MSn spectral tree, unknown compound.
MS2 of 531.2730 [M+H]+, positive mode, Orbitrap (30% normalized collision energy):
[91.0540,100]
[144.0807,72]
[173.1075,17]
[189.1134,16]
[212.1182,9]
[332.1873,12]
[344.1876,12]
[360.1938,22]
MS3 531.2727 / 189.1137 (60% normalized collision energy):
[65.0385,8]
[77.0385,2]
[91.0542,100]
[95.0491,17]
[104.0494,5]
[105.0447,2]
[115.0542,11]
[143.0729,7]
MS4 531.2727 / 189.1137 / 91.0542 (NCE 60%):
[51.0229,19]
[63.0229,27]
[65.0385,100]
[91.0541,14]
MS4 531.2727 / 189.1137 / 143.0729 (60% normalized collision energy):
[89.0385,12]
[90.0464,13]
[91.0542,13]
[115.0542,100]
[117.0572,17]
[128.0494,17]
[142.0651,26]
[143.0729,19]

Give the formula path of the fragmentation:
C30H31N10+, minus C20H18N6 gives C10H13N4+, minus C3H6N4 gives C7H7+
C30H31N10+, minus C20H18N6 gives C10H13N4+, minus H4N3 gives C10H9N+
1. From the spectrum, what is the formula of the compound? C30H30N10
2. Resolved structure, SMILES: c1ccc(Cn2cc(CN(Cc3cn(Cc4ccccc4)nn3)Cc3cn(Cc4ccccc4)nn3)nn2)cc1
